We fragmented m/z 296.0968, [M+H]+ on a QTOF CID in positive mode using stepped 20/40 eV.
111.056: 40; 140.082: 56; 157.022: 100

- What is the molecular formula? C14H15ClFN3O
- In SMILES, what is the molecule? CC(NCc1nnc(C2CC2)o1)c1ccc(F)cc1Cl
